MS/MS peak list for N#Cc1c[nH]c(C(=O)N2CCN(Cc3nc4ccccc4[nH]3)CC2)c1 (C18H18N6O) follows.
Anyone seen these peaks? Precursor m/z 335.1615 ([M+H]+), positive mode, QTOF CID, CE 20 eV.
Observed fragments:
Dominant (above 30% of base peak): 335.1626 [C18H19N6O+] 217.1449 [C12H17N4+] 217.1087 [C11H13N4O+] 131.0607 [C8H7N2+]
Intermediate (5-30%): 99.0922 [C5H11N2+]
Minor (below 5%): 205.1092 [C10H13N4O+]
